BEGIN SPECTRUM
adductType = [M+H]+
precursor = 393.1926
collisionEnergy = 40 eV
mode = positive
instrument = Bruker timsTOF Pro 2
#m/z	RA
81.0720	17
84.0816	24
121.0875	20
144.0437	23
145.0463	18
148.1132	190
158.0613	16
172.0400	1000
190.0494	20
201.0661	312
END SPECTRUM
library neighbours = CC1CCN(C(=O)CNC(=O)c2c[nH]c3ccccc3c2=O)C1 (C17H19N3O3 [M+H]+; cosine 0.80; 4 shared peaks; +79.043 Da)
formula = C22H24N4O3
groups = amide, benzene ring, pyridine, piperidine
smiles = Cn1cccc1C1CCCCN1C(=O)CNC(=O)c1cnc2ccccc2c1O
